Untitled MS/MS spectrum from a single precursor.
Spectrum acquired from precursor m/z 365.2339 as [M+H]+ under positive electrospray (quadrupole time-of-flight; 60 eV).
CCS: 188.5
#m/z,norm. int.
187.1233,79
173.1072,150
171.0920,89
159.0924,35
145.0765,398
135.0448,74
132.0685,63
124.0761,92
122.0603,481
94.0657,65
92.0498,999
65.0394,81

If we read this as [M+H]+, the neutral should be 365.2339 - 1.0073 = 364.2266 Da.
Candidates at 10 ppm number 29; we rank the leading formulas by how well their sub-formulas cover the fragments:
C19H29FN4O2 -2.3 ppm, 100%
C20H33N2O2P -3.7 ppm, 100%
C22H28N4O +0.9 ppm, 97%
Equal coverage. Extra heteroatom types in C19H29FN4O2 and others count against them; C22H28N4O stands (+0.9 ppm, RDBE 11).
The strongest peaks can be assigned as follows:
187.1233 C12H15N2+, loss of C10H14N2O
173.1072 C11H13N2+, loss of C11H16N2O
171.0920 C11H11N2+, loss of C11H18N2O
145.0765 C9H9N2+, loss of C13H20N2O
124.0761 C7H10NO+, loss of C15H19N3
122.0603 C7H8NO+, loss of C15H21N3
94.0657 C6H8N+, loss of C16H21N3O
92.0498 C6H6N+, loss of C16H23N3O
65.0394 C5H5+, loss of C17H24N4O
Putative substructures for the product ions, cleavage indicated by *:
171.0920 *C(*)c1nc2ccccc2n1C(C)C
124.0761 *Cc1cnccc1OC
122.0603 *Cc1cnccc1OC
92.0498 *Cc1cnccc1*
The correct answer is 2-{1-[(4-methoxypyridin-3-yl)methyl]piperidin-3-yl}-1-(propan-2-yl)-1H-1,3-benzodiazole, C22H28N4O, SMILES COc1ccncc1CN1CCCC(c2nc3ccccc3n2C(C)C)C1.
